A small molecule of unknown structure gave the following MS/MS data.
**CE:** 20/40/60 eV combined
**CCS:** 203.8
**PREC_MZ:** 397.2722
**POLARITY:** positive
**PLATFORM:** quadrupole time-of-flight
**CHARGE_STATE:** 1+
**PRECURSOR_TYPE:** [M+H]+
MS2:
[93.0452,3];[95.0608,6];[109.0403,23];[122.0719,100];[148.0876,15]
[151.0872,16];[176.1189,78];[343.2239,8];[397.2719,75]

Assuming [M+H]+, subtracting the adduct gives 397.2722 - 1.0073 = 396.2649 Da for the neutral.
Taking C22H32N6O from the 38 candidates at 10 ppm (+2.9 ppm error, RDBE 10).
Formulas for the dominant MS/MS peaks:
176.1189 C10H14N3+, loss of C12H19N3O
151.0872 C8H11N2O+, loss of C14H22N4
148.0876 C8H10N3+, loss of C14H23N3O
122.0719 C6H8N3+, loss of C16H25N3O
109.0403 C5H5N2O+, loss of C17H28N4
Candidate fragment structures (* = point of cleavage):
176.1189 *C1CCN(c2ccc(C)nn2)CC1
151.0872 *C(=O)c1cc(C)n(C(C)C)n1
109.0403 *C(=O)c1cc(C)n(*)n1
All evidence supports C22H32N6O with the connectivity Cc1ccc(N2CCC(N(CC3CC3)C(=O)c3cc(C)n(C(C)C)n3)CC2)nn1.
